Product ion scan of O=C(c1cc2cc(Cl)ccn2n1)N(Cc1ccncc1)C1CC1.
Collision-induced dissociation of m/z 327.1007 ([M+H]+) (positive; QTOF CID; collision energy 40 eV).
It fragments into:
strong (>30%): 93.058 106.066 133.077 148.100 179.001
medium (5-30%): 107.063 119.061 120.082
